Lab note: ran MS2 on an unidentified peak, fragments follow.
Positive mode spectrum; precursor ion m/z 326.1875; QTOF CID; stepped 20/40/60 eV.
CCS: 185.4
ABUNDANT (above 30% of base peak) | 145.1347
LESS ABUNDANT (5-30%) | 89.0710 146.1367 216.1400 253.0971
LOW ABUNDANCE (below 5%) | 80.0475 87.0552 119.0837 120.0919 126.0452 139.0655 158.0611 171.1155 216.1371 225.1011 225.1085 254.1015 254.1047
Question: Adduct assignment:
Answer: [M+H]+
Question: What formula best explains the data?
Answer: C16H24FN3O3
Question: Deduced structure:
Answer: CN(CC(=O)NC(C)(C)C)C(=O)NCCOc1ccc(F)cc1
